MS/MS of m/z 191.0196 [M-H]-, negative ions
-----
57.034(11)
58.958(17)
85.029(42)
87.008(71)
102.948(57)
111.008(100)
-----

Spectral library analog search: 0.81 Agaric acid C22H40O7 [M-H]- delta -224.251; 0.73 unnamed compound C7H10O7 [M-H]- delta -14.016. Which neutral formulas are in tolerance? C6H8O7 (-0.7 ppm), C7H7ClF2N2 (+1.5 ppm). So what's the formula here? C6H8O7. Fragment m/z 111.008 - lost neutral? CH4O4. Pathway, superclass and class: Fatty acids / Fatty Acids and Conjugates. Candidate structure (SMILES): O=C(O)CC(O)(CC(=O)O)C(=O)O. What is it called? citric acid. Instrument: Orbitrap ID-X. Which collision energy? NCE 30.
